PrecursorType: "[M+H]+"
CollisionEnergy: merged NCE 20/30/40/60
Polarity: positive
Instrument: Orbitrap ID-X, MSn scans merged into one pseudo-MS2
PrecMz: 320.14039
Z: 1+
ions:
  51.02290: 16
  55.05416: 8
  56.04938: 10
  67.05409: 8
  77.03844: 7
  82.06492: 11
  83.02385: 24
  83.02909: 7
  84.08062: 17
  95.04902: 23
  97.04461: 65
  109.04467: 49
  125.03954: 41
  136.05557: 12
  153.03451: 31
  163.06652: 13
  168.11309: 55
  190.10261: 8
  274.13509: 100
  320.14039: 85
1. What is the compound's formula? C16H18FN3O3
2. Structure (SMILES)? Cc1noc(C2CCN(C(C(=O)O)c3ccccc3F)CC2)n1
